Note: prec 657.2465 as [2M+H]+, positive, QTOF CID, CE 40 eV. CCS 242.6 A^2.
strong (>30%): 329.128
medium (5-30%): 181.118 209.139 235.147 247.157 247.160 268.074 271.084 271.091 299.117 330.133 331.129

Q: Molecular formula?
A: C13H20N4O4S
Q: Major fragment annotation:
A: 329.128 C13H21N4O4S+, 299.117 C12H19N4O3S+, 268.074 C11H14N3O3S+
Q: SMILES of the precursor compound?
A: CNC(=O)C1CN(S(=O)(=O)C2COC2)CC1c1cnn(C)c1
